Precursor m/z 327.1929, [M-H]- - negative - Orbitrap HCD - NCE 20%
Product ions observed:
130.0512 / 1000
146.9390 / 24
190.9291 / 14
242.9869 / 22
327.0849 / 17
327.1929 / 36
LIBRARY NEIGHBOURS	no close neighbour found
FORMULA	C16H28N2O5
FRAGMENTS	130.0512 C5H8NO3-
GROUPS	carboxylic acid; urea; morpholine
SMILES	CCCCOC1CC(NC(=O)N2CCOC(C(=O)O)C2)C1(C)C
